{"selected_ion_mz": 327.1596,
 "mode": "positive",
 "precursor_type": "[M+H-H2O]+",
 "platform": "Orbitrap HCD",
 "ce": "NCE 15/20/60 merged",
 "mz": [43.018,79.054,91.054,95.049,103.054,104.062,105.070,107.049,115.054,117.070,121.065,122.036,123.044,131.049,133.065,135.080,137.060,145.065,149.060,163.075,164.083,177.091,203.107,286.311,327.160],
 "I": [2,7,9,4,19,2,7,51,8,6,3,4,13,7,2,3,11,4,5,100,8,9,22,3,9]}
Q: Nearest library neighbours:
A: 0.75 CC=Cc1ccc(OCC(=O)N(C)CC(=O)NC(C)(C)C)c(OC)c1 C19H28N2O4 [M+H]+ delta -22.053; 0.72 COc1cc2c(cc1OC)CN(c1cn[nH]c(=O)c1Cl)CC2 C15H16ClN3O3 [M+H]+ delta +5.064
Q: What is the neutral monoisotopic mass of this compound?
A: 344.1624
Q: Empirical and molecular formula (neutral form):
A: C20H24O5
Q: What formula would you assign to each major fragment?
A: 203.107 C13H15O2+; 163.075 C10H11O2+; 123.044 C7H7O2+; 107.049 C7H7O+; 103.054 C8H7+
Q: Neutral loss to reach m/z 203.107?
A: C7H8O2
